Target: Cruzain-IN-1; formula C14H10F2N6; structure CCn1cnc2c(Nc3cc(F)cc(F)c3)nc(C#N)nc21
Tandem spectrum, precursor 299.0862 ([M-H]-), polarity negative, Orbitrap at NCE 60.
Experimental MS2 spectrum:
 mass/charge   I(rel) (%)
      65.014            5
     106.028            9
     107.036            6
     131.023           12
     144.031            6
     153.027           52
     171.042           22
     177.027           13
     187.074            4
     216.025           11
     223.029            5
     242.028            4
     243.035           39
     244.043            6
     250.040            5
     269.038          100
     270.046            9
     271.054           12
     283.054           16
     284.062            6
